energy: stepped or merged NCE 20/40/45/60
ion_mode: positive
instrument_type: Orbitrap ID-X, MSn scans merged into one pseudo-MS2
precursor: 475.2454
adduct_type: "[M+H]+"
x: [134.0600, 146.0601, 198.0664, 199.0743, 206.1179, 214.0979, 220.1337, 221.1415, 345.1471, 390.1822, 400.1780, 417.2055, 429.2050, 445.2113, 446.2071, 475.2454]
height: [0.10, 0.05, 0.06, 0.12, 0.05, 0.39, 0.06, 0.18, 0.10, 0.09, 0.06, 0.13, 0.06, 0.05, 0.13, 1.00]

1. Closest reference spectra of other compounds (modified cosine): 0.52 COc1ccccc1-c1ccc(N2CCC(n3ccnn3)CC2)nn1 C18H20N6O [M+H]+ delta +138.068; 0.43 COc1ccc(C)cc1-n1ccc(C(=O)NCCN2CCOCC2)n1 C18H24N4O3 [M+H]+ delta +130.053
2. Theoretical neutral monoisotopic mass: 474.2379
3. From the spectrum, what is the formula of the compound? C26H30N6O3
4. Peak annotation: 446.2071 C24H26N6O3+; 417.2055 C23H25N6O2+; 400.1780 C23H22N5O2+; 345.1471 C19H17N6O+; 221.1415 C13H19NO2+; 220.1337 C13H18NO2+; 214.0979 C12H12N3O+; 134.0600 C8H8NO+
5. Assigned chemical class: Phenylpiperidines
6. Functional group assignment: lactam; alcohol; aniline nitrogen; benzene ring; piperidine; pyrimidine
7. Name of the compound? XMD8-92
8. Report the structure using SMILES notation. CCOc1cc(N2CCC(O)CC2)ccc1Nc1ncc2c(n1)N(C)c1ccccc1C(=O)N2C
